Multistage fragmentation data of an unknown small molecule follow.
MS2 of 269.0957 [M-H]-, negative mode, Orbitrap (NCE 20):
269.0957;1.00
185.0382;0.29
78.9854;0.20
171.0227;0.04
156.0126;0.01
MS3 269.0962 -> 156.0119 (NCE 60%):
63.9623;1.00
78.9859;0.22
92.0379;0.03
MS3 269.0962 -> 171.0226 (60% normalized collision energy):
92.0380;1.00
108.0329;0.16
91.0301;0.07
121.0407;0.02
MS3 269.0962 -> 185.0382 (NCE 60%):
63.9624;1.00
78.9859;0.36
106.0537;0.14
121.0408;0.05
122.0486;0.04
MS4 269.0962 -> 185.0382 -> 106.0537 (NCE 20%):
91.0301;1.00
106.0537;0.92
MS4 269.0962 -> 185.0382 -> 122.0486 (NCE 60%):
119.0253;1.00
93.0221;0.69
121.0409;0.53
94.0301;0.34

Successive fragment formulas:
C12H17N2O3S- -(C6H11NO)-> C6H6NO2S-
C12H17N2O3S- -(C6H10O)-> C6H7N2O2S-
C12H17N2O3S- -(C5H8O)-> C7H9N2O2S- -(CH3O2S)-> C6H6N2-
formula: C12H18N2O3S
smiles: CS(=O)(=O)c1ccc(NCC2(O)CCCC2)nc1
